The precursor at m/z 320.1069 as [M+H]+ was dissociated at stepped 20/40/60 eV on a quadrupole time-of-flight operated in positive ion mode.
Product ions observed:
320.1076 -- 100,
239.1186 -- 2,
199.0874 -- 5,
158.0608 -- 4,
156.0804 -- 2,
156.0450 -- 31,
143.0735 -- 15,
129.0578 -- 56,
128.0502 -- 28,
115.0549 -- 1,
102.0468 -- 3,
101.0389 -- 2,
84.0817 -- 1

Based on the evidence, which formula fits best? C15H17N3O3S. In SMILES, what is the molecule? NS(=O)(=O)CC1CCN(C(=O)c2cncc3ccccc23)C1.
